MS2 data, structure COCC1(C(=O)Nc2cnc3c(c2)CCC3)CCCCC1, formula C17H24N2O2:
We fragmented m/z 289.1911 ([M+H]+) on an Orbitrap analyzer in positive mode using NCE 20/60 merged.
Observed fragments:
67.0540 | 7%; 95.0853 | 22%; 134.0838 | 6%; 135.0916 | 11%; 136.0756 | 5%; 161.0710 | 43%; 229.1705 | 3%; 243.1498 | 3%; 289.1914 | 100%.
